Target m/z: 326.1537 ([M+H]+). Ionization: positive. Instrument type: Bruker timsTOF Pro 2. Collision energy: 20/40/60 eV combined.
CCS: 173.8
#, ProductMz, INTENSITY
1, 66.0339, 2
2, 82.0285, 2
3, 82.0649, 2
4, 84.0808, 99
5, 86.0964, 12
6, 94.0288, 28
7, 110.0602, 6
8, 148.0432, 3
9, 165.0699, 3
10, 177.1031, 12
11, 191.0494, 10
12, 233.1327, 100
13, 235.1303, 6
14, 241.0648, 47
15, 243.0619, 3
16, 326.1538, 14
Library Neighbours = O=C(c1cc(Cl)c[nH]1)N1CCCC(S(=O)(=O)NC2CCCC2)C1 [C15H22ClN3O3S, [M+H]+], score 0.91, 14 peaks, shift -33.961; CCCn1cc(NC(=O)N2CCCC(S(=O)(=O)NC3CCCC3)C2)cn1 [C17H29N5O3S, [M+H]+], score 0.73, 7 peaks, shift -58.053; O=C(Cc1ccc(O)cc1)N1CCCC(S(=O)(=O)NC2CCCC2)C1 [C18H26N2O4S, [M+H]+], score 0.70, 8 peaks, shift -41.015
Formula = C15H23N3O3S
Precursor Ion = C15H24N3O3S+
Fragments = 241.0648 C10H13N2O3S+, 233.1327 C10H21N2O2S+, 94.0288 C5H4NO+, 86.0964 C5H12N+, 84.0808 C5H10N+
Smiles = O=C(c1ccc[nH]1)N1CCCC(S(=O)(=O)NC2CCCC2)C1
